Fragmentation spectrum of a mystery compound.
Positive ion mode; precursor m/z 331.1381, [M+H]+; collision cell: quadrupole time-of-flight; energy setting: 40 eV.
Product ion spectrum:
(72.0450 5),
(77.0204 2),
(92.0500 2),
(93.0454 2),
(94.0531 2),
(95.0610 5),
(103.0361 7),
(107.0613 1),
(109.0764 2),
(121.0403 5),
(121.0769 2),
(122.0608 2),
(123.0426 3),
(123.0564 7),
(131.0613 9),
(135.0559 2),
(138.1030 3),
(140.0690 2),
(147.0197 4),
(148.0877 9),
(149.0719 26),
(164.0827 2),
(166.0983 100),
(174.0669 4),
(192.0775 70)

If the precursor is [M+H]+, then M = 331.1381 - 1.0073 = 330.1308 Da.
Accurate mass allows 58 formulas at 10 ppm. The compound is C14H17F3N4O2 (+1.4 ppm, 7 rings plus double bonds).
Peak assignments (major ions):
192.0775 C9H10N3O2+, loss of C5H8F3N
147.0197 C7H3N2O2+, loss of C7H15F3N2
123.0426 C5H6F3+, loss of C9H12N4O2
103.0361 C5H5F2+, loss of C9H13FN4O2
72.0450 C3H6NO+, loss of C11H12F3N3O
Pieces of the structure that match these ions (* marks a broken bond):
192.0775 *C(=O)Nc1cc(C(=O)N(C)C)ccn1
147.0197 *C(=O)Nc1cc(C(*)=O)ccn1
123.0426 *CC1CC1C(F)(F)F
72.0450 *C(=O)N(C)C
Identified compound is rac-N,N-dimethyl-2-[({[(1R,2R)-2-(trifluoromethyl)cyclopropyl]methyl}carbamoyl)amino]pyridine-4-carboxamide; C14H17F3N4O2; CN(C)C(=O)c1ccnc(NC(=O)NCC2CC2C(F)(F)F)c1
